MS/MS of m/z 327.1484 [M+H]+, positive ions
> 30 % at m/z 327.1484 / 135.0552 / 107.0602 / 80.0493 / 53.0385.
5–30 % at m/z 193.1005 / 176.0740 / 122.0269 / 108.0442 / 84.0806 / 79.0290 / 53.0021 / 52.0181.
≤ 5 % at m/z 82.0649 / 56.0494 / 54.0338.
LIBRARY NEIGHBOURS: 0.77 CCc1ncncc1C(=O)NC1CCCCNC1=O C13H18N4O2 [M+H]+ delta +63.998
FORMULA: C14H22N4O3S
NAME: N-[1-(ethanesulfonyl)piperidin-4-yl]-4-ethylpyrimidine-5-carboxamide
SMILES: N(C(=O)c1cncnc1CC)C1CCN(S(=O)(=O)CC)CC1
INSTRUMENT: Orbitrap ID-X, MSn scans merged into one pseudo-MS2
COLLISION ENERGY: NCE 20/30/40/60 merged
